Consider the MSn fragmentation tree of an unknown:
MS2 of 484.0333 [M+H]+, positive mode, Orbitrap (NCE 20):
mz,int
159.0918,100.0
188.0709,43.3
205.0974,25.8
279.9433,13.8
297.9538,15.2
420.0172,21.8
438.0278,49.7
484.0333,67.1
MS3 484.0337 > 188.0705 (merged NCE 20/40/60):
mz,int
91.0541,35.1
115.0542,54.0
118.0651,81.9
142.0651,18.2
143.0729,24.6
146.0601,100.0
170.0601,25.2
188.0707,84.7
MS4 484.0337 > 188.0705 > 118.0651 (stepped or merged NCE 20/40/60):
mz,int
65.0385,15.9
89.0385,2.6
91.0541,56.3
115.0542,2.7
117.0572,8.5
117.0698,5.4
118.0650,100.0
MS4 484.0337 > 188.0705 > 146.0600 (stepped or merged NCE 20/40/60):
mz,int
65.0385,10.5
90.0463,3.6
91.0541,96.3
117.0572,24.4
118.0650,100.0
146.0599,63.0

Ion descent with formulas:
C22H19BrN3O3S+ -(C11H9BrN2OS)-> C11H10NO2+ -(C3H2O2)-> C8H8N+
C22H19BrN3O3S+ -(C11H9BrN2OS)-> C11H10NO2+ -(C2H2O)-> C9H8NO+
Q: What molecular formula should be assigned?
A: C22H18BrN3O3S
Q: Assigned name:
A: (2S)-2-{2-[2-(3-bromophenyl)-1,3-thiazol-4-yl]acetamido}-3-(1H-indol-3-yl)propanoic acid
Q: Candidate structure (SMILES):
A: O=C(Cc1csc(-c2cccc(Br)c2)n1)NC(Cc1c[nH]c2ccccc12)C(=O)O
